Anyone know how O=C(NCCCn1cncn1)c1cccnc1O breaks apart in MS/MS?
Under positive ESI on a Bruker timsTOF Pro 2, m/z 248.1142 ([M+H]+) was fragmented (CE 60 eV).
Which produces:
  122.024 999 (C6H4NO2+)
  121.040 389 (C6H5N2O+)
  110.069 51
  103.029 194 (C6H3N2+)
  94.029 826 (C5H4NO+)
  93.045 410 (C5H5N2+)
  67.017 54 (C4H3O+)
  66.034 165 (C4H4N+)
CCS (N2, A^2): 154.8
